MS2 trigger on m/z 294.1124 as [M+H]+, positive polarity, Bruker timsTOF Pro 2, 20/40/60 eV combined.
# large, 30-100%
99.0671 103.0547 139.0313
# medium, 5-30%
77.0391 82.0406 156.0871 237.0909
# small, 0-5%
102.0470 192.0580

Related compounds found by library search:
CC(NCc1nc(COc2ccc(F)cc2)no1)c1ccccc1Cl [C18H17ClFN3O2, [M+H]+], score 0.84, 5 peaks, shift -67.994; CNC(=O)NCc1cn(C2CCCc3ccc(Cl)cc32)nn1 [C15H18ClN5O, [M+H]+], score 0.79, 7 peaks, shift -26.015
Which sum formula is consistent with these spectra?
C13H16ClN5O
Structurally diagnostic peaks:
77.0391 = phenyl
Compute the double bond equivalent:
8
Substructures:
urea, benzene ring, aryl chloride
What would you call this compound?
1-({1-[(1R)-1-(4-chlorophenyl)ethyl]-1H-1,2,3-triazol-4-yl}methyl)-3-methylurea
Structure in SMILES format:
CNC(=O)NCc1cn(C(C)c2ccc(Cl)cc2)nn1
